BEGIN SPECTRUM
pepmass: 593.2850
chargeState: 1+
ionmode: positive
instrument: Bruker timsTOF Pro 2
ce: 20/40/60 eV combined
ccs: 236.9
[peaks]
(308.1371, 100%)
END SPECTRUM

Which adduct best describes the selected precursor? [2M+Na]+. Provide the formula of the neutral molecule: C16H19N3O2. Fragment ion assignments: 308.1371 C16H19N3NaO2+.
